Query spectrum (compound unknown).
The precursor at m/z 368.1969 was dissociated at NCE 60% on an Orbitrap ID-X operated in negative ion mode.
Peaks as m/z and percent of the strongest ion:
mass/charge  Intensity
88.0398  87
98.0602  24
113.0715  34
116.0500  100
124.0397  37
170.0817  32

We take [M-H]-, so the intact neutral weighs 368.1969 + 1.0073 = 369.2042 Da.
Against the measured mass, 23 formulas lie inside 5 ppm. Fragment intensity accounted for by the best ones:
C15H28N7O2P -0.1 ppm, 90%
C14H24FN9O2 +1.3 ppm, 90%
C11H25F2N9O3 -1.8 ppm, 68%
C21H27N3O3 -2.9 ppm, 100%
Looks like C21H27N3O3 is the answer: fragments fit, -2.9 ppm, RDBE 10.
Diagnostic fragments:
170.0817 C8H12NO3-, loss of C13H14N2
124.0397 C6H6NO2-, loss of C15H20N2O
116.0500 C8H6N-, loss of C13H20N2O3
113.0715 C5H9N2O-, loss of C16H17NO2
88.0398 C3H6NO2-, loss of C18H20N2O
Assign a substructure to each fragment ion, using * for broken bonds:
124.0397 *CC1COCCN1C(*)=O
116.0500 *c1c[nH]c2ccccc12
The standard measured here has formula C21H27N3O3 and structure CC(NC(=O)C1CCC1)C(=O)N1CCOCC1Cc1c[nH]c2ccccc12.
Note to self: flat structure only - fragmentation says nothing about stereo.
